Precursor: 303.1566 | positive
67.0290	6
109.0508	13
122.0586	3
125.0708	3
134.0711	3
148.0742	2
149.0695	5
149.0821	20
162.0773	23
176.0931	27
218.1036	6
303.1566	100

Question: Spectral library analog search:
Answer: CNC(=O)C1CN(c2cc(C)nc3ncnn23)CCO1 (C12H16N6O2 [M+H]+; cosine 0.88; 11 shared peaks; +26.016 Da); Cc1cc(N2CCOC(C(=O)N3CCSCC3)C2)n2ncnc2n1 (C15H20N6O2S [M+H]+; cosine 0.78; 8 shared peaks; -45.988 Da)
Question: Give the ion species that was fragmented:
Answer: [M+H]+
Question: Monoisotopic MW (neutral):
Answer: 302.1491
Question: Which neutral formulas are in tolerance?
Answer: C14H18N6O2 (+0.7 ppm), C9H21F3N6S (-2.4 ppm), C8H24Cl2N8 (-2.6 ppm), C12H23N4O3P (-4.8 ppm); 14 CHNOPSFCl formulas within 5 ppm
Question: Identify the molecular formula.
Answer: C14H18N6O2
Question: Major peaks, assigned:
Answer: 218.1036 C10H12N5O+; 176.0931 C8H10N5+; 162.0773 C7H8N5+; 149.0695 C6H7N5+; 125.0708 C6H9N2O+
Question: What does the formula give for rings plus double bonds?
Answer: 9
Question: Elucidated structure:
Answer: Cc1cc(N2CCOC(C(=O)NC3CC3)C2)n2ncnc2n1
Question: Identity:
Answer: N-cyclopropyl-4-{5-methyl-[1,2,4]triazolo[1,5-a]pyrimidin-7-yl}morpholine-2-carboxamide
Question: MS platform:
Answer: Orbitrap ID-X, MSn scans merged into one pseudo-MS2
Question: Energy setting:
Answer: stepped or merged NCE 20/40/60
